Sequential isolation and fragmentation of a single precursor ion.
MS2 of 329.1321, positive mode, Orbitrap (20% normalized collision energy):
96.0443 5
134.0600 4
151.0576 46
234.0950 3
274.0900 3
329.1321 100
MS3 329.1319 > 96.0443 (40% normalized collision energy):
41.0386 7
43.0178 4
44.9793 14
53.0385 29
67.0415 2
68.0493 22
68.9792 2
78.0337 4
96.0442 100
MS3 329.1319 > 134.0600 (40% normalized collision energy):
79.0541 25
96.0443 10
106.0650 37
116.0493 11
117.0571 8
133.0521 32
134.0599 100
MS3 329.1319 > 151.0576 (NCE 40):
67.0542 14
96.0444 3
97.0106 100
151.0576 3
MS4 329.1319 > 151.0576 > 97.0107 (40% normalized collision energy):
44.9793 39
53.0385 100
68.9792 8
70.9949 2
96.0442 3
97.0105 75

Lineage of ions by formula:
C18H21N2O2S+ -(C13H15NOS)-> C5H6NO+
C18H21N2O2S+ -(C10H13NOS)-> C8H8NO+
C18H21N2O2S+ -(C9H10N2O2)-> C9H11S+ -(C4H6)-> C5H5S+
Question: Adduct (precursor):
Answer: [M+H]+
Question: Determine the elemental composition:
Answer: C18H20N2O2S
Question: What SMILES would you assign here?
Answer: O=C(N1CC(Oc2cccnc2)C1)C1(c2cccs2)CCCC1
